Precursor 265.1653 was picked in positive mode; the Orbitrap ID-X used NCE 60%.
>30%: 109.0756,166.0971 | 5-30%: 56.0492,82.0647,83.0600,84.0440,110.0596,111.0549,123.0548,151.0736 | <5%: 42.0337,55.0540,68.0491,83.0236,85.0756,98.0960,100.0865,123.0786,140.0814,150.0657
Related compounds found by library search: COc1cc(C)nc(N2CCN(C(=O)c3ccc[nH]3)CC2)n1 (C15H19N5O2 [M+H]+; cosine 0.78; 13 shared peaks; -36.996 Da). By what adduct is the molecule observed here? [M+H]+. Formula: C13H20N4O2. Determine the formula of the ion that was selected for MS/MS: C13H21N4O2+. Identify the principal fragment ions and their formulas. 166.0971 C8H12N3O+; 151.0736 C7H9N3O+; 123.0548 C6H7N2O+; 110.0596 C6H8NO+; 109.0756 C6H9N2+; 83.0600 C4H7N2+; 82.0647 C5H8N+; 56.0492 C3H6N+. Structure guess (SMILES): CCCC1C(=O)NCCN1c1nc(C)cc(OC)n1.
